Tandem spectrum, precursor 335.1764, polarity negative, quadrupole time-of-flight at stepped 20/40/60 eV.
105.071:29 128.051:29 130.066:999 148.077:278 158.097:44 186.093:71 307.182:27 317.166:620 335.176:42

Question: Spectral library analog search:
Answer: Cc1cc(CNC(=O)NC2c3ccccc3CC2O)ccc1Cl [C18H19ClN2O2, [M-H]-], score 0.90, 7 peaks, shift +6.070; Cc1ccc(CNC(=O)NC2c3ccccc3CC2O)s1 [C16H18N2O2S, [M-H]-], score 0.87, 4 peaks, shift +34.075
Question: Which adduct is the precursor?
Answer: [M-H]-
Question: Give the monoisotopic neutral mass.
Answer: 336.1838
Question: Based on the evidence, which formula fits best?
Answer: C21H24N2O2
Question: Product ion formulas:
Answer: 317.166 C21H21N2O-; 186.093 C12H12NO-; 158.097 C11H12N-; 148.077 C9H10NO-; 130.066 C9H8N-
Question: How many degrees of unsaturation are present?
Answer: 11
Question: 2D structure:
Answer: Cc1ccc2c(c1)C(NC(=O)NC1c3ccccc3CC1O)CCC2
